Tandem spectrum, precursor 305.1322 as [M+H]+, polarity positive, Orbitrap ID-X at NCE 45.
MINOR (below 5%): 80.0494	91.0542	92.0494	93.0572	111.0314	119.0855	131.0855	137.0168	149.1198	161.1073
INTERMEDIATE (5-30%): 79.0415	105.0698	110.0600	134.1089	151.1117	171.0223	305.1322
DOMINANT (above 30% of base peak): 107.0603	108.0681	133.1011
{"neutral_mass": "304.1245", "precursor_ion": "C16H21N2O2S+", "fragments": "171.0223 C6H7N2O2S+; 134.1089 C10H14+; 133.1011 C10H13+; 108.0681 C6H8N2+; 107.0603 C6H7N2+; 93.0572 C6H7N+; 92.0494 C6H6N+; 79.0415 C5H5N+", "formula": "C16H20N2O2S", "rdbe": "8", "groups": "sulfonamide, benzene ring, pyridine", "smiles": "Cc1cc(C)c(C)c(S(=O)(=O)NCc2ccccn2)c1C"}
